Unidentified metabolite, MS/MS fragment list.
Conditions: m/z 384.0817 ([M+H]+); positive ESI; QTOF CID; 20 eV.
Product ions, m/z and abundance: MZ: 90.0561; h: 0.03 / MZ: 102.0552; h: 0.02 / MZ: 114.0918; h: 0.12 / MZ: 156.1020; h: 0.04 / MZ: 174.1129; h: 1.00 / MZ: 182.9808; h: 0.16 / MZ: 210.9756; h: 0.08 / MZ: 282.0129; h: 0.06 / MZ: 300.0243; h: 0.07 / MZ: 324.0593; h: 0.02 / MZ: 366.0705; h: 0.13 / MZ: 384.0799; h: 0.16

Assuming [M+H]+, subtracting the adduct gives 384.0817 - 1.0073 = 383.0744 Da for the neutral.
The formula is C17H22BrNO4 (+3.1 ppm, RDBE 7).
MS2 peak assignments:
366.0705 C17H21BrNO3+, loss of water (H2O)
300.0243 C12H15BrNO3+, loss of C5H8O
282.0129 C12H13BrNO2+, loss of C5H10O2
210.9756 C9H8BrO+, loss of C8H15NO3
182.9808 C8H8Br+, loss of C9H15NO4
174.1129 C8H16NO3+, loss of C9H7BrO
114.0918 C6H12NO+, loss of C11H11BrO3
Final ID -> O=C(O)CCN(C(=O)CCc1ccccc1Br)C1CCOCC1 | C17H22BrNO4
